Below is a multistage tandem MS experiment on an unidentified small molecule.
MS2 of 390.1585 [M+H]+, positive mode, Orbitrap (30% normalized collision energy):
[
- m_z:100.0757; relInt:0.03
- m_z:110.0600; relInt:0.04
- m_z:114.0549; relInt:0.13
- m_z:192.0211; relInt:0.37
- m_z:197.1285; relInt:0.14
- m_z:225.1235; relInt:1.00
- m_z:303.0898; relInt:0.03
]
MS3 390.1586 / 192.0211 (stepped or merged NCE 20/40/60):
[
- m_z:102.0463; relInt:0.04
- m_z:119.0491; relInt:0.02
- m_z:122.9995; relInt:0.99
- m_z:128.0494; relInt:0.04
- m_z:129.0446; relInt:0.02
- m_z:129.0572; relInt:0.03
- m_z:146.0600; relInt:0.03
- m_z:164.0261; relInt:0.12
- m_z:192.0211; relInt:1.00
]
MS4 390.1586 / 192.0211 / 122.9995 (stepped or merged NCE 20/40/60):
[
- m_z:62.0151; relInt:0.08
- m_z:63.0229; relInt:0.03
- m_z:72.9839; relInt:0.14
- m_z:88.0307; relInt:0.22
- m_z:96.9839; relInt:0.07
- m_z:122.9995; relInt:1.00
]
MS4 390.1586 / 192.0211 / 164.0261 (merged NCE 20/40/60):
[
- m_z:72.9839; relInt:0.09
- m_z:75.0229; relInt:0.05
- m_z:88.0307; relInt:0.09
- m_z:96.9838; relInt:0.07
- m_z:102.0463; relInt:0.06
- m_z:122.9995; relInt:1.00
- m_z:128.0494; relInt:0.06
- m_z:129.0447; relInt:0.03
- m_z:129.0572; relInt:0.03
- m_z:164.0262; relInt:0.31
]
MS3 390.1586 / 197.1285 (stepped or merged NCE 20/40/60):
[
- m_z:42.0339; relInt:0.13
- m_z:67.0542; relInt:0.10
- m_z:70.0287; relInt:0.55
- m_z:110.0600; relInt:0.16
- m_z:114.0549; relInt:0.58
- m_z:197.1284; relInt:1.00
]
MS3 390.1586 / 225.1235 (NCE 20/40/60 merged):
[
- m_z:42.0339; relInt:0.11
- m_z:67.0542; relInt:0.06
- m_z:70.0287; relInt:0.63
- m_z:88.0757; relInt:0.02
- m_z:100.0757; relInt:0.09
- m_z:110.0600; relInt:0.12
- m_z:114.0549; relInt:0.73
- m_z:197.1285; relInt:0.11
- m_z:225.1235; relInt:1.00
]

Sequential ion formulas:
C20H25ClN3O3+, minus C10H18N2O2 gives C10H7ClNO+, minus CO gives C9H7ClN+
C20H25ClN3O3+, minus C10H8ClNO gives C10H17N2O2+
C20H25ClN3O3+, minus C9H8ClN gives C11H17N2O3+
{"formula": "C20H24ClN3O3", "smiles": "Cn1c(C(=O)N2CCCC(C(=O)N3CCOCC3)C2)c(Cl)c2ccccc21"}
